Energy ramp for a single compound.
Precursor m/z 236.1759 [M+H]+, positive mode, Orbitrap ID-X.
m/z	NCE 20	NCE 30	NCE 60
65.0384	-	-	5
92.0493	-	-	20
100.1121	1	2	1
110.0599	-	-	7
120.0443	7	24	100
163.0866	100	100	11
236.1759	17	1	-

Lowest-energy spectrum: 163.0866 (C9H11N2O+) on top. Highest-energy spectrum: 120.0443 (C7H6NO+) on top.
fragments: 163.0866 C9H11N2O+, 120.0443 C7H6NO+, 92.0493 C6H6N+
formula: C13H21N3O
name: Procainamide
smiles: CCN(CC)CCNC(=O)c1ccc(N)cc1
